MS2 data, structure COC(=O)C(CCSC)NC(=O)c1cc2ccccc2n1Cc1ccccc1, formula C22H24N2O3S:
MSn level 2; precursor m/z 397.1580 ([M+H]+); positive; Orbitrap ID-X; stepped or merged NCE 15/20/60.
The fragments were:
{61.0104 [7.8] "C2H5S+" / 91.0538 [31.1] "C7H7+" / 208.1122 [15.1] "C15H14N+" / 216.0804 [20.9] "C16H10N+" / 217.0881 [12.5] / 233.0830 [12.5] "C16H11NO+" / 234.0912 [100.0] "C16H12NO+" / 259.1076 [12.5] "C14H15N2O3+"}
